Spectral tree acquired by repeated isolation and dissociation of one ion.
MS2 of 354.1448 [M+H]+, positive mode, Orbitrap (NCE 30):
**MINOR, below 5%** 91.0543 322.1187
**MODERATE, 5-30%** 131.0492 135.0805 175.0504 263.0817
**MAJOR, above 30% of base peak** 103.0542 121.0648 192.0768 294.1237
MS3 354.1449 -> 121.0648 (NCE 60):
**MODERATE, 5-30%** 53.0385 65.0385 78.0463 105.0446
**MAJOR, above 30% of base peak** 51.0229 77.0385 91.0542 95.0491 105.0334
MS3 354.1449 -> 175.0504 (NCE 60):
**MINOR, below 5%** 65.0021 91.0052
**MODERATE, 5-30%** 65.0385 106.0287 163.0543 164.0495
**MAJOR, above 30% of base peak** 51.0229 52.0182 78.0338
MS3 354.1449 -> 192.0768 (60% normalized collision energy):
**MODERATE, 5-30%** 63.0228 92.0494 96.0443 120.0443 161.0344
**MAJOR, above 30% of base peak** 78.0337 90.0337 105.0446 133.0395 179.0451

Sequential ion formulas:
C19H20N3O4+ -(C11H11N3O3)-> C8H9O+
C19H20N3O4+ -(C10H13NO2)-> C9H7N2O2+
C19H20N3O4+ -(C10H10O2)-> C9H10N3O2+
{"formula": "C19H19N3O4", "smiles": "COC(=O)C(Cc1ccccc1)NC(=O)c1cc(C)nc2onc(C)c12"}
